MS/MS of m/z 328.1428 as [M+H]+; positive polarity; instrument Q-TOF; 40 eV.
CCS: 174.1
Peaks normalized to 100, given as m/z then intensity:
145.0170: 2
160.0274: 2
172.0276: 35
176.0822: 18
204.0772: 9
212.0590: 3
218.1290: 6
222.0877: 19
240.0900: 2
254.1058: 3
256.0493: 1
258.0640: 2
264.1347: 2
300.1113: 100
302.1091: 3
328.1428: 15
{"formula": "C15H22ClN3O3", "groups": "ester; aniline nitrogen; pyrrolidine; aryl chloride", "smiles": "CCOC(=O)C1(C(C)C)CCN(c2cnn(C)c(=O)c2Cl)C1"}
